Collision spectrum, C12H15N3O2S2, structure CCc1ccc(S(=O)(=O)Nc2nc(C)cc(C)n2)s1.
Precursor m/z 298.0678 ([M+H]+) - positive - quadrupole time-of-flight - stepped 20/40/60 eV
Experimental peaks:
298.0687;34 "C12H16N3O2S2+"
188.0301;5
186.0341;100 "C6H8N3O2S+"
174.9892;7 "C6H7O2S2+"
127.0217;4
122.0719;12 "C6H8N3+"
111.0267;2 "C6H7S+"
107.0606;5 "C6H7N2+"
99.0266;12 "C5H7S+"
97.0109;2 "C5H5S+"
95.0606;21 "C5H7N2+"
81.0449;6
78.0422;4
77.0387;5
68.0497;2
Collision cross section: 165.3
